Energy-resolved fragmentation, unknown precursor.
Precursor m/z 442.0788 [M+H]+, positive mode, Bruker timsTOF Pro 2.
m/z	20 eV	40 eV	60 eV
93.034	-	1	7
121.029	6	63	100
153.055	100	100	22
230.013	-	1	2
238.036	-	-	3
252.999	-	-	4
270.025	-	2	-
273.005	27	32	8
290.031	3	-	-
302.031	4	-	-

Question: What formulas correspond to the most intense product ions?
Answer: 121.029 C7H5O2+
Question: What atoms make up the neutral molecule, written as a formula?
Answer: C19H15ClF3N3O4
Question: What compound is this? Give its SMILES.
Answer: COC(=O)c1cc(CNC(=O)c2cnn(-c3cccc(Cl)c3)c2C(F)(F)F)oc1C
